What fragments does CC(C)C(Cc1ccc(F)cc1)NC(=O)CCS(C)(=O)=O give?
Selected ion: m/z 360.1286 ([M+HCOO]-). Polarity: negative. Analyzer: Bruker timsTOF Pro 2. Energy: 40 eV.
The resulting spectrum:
63.9628;0.12  78.9860;1.00  109.0453;0.05.
